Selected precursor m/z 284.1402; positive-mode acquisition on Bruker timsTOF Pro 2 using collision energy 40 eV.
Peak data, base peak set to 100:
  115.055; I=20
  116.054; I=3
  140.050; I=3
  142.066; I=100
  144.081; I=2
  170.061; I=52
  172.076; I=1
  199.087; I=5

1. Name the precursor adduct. [M+H]+
2. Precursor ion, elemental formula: C16H18N3O2+
3. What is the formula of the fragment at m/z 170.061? C11H8NO+
4. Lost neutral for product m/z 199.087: C4H7NO
5. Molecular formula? C16H17N3O2
6. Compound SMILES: CC(=O)NC1CN(C(=O)c2cc3ccccc3nc2C)C1
